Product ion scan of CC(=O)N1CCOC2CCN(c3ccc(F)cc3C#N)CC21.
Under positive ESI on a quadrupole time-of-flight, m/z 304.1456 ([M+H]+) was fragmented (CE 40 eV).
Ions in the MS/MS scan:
Peak m/z  Abund     Annotation
=============================
149.051   100       C8H6FN2+
201.082   90        C12H10FN2+
114.092   88        C6H12NO+
189.082   65        C11H10FN2+
100.076   54        C5H10NO+
147.035   42        C8H4FN2+
185.064   41        C12H8FN+
174.071   40        C11H9FN+
